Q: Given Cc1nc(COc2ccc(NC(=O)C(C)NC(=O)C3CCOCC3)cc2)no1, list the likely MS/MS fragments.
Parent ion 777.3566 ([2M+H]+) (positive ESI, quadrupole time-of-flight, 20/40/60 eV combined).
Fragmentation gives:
# HIGH, over 30%
184.097
# MID, 5 to 30%
231.092, 206.092, 156.105, 85.065
# LOW, up to 5%
147.054
Collision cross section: 278.4
